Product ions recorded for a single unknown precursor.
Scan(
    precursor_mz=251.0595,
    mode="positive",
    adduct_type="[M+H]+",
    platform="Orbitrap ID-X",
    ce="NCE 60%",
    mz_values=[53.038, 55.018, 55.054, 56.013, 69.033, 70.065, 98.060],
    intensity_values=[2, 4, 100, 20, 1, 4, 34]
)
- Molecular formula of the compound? C10H10N4O2S
- Connectivity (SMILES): O=C(c1nnc(-c2cscn2)o1)N1CCCC1
